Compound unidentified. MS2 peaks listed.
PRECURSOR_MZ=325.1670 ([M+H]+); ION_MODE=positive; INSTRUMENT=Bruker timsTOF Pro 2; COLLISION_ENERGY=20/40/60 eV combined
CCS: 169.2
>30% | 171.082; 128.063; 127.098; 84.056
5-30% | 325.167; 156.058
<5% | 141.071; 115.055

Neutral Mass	324.1586
Formula	C18H20N4O2
Rdbe	11
Smiles	COc1ccc2cccc(CC(=O)N(C)Cc3ncnn3C)c2c1
